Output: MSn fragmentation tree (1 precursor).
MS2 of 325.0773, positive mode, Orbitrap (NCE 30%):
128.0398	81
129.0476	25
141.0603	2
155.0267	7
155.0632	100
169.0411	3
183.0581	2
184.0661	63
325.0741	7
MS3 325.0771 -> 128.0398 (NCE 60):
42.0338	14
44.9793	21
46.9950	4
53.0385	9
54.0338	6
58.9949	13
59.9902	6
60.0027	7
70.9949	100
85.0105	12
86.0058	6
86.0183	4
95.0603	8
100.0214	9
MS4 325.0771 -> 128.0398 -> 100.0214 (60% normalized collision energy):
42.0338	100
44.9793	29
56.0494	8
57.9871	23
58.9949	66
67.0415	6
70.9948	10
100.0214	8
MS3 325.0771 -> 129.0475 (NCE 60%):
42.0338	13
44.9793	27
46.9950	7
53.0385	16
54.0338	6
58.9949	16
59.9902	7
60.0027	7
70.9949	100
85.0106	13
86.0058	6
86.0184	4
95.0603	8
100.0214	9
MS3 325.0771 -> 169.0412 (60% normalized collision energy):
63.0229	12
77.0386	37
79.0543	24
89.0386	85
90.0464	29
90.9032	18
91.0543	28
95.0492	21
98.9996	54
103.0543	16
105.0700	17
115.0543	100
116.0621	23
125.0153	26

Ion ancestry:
C15H18ClN2O2S+ -(C10H10ClO2)-> C5H8N2S+ -(CH2N)-> C4H6NS+
C15H18ClN2O2S+ -(C10H9ClO2)-> C5H9N2S+
C15H18ClN2O2S+ -(C6H8N2OS)-> C9H10ClO+
- What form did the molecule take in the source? [M+H]+
- Which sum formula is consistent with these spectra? C15H17ClN2O2S
- SMILES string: Cc1cc(Cl)ccc1OC(C)C(=O)Nc1nc(C)c(C)s1
- What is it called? 2-(4-chloro-2-methylphenoxy)-N-(4,5-dimethyl-1,3-thiazol-2-yl)propanamide
